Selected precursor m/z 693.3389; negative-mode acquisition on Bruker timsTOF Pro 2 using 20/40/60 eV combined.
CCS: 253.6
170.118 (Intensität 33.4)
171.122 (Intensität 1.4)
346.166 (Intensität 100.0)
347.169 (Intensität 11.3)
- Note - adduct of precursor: [2M-H]-
- Composition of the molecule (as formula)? C19H25NO5
- Exercise: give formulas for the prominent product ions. 346.166 C19H24NO5-, 170.118 C9H16NO2-
- Identify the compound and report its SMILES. CC(C)(C(=O)O)C1CCCN(C(=O)Cc2ccc3c(c2)OCCO3)C1
